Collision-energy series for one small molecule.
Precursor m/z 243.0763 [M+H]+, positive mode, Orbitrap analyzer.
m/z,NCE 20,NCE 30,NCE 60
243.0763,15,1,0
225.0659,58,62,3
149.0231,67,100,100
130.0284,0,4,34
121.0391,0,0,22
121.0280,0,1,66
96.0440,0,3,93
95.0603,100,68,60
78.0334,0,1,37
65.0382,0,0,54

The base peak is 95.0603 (C5H7N2+) when the collision energy is low and 149.0231 (C8H5O3+) when it is high.
{"formula": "C13H10N2O3", "smiles": "O=C(O)c1ccccc1C(=O)Nc1ccccn1"}
